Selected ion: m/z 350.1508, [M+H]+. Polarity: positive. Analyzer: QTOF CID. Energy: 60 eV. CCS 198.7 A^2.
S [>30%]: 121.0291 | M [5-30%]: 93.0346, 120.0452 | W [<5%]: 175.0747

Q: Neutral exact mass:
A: 349.1426
Q: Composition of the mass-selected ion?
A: C20H20N3O3+
Q: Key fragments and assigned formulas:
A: 121.0291 C7H5O2+; 120.0452 C7H6NO+; 93.0346 C6H5O+
Q: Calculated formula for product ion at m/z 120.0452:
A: C7H6NO+
Q: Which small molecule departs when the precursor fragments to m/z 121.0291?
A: C13H15N3O
Q: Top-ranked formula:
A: C20H19N3O3
Q: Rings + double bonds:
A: 13
Q: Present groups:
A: amide; benzene ring
Q: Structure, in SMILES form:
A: Cc1nnc(-c2ccc(NC(=O)c3ccc(OCC4CC4)cc3)cc2)o1
